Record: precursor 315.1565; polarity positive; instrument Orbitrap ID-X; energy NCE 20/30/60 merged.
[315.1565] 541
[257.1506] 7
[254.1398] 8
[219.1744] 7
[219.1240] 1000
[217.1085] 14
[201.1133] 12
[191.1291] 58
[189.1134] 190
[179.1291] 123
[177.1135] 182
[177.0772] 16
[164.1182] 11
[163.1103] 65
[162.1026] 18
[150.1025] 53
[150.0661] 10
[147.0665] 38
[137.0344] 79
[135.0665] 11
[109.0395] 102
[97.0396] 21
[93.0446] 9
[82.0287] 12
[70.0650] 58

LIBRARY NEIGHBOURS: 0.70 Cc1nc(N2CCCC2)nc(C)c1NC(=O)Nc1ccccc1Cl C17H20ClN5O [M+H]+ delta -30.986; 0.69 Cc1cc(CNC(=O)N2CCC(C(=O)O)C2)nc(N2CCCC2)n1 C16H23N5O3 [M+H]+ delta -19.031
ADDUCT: [M+H]+
NEUTRAL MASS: 314.1491
FORMULA: C15H18N6O2
FRAGMENTS: 219.1240 C11H15N4O+; 189.1134 C10H13N4+; 177.1135 C9H13N4+
DIAGNOSTIC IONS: 70.0650 = pyrrolinium (proline/pyrrolidine immonium)
GROUPS: amide; pyrrolidine; pyrimidine
SMILES: c1(OCC(=O)NCc2nccc(N3CCCC3)n2)ncccn1
